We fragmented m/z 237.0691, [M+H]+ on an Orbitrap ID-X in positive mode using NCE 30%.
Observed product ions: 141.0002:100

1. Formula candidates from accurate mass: C11H12N2O2S (-0.5 ppm), C6H13ClN6S (+3.1 ppm), C8H10F2N2O4 (+4.1 ppm); 10 CHNOPSFCl formulas within 5 ppm
2. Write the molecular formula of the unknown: C11H12N2O2S
3. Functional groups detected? carboxylic acid; thiophene; pyrazole
4. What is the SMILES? Cc1cc(C)n(Cc2csc(C(=O)O)c2)n1
